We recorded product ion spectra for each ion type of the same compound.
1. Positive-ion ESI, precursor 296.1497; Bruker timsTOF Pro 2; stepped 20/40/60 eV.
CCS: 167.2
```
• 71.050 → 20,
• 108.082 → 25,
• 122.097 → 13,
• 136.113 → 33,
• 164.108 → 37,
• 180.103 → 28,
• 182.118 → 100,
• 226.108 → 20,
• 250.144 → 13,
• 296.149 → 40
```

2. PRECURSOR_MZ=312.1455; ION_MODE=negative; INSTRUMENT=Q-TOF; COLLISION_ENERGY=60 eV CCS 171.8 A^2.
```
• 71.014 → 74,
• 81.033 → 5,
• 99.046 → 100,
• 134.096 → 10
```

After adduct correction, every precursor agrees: 313.1530 from 296.1497 as [M+H-H2O]+; 313.1528 from 312.1455 as [M-H]-.
- Empirical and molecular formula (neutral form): C15H23NO6
- Which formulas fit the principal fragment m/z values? from the [M+H-H2O]+ precursor, 182.118 C10H16NO2+; 180.103 C10H14NO2+; 164.108 C10H14NO+; 136.113 C9H14N+; 108.082 C7H10N+
- Proposed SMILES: O=C(OC1CCOC1)N1CCCC(O)(C2(C(=O)O)CCC2)C1
